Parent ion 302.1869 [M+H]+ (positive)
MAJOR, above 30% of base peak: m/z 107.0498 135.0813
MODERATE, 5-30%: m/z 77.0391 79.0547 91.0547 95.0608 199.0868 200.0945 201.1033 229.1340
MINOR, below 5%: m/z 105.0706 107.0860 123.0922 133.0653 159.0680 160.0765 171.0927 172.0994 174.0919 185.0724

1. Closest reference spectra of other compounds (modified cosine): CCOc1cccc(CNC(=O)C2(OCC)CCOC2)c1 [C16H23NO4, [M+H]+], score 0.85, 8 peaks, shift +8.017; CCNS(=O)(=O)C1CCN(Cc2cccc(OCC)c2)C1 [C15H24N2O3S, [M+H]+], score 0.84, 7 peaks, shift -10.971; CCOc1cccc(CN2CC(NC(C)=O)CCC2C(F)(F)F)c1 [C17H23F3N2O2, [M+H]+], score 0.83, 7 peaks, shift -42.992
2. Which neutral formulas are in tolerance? C8H25FN7O2P (+1.6 ppm), C14H24FN3O3 (-1.8 ppm), C17H23N3O2 (+2.0 ppm), C15H28NO3P (-3.5 ppm), C10H20FN9O (+7.1 ppm); 14 CHNOPSFCl formulas within 10 ppm
3. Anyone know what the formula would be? C17H23N3O2
4. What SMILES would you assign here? CCOc1cccc(CNC2CCOC2c2ccnn2C)c1
5. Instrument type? Bruker timsTOF Pro 2
6. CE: 40 eV
7. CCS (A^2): 177.8
